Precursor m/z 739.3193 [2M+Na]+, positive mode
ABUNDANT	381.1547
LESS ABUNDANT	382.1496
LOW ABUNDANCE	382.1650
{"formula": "C18H22N4O4", "precursor_ion": "C36H44N8NaO8+", "smiles": "COc1ccc(C(=O)N2CCN(C(=O)NCc3cc(C)on3)CC2)cc1", "instrument": "Bruker timsTOF Pro 2", "collision_energy": "stepped 20/40/60 eV", "ccs": "261.8"}
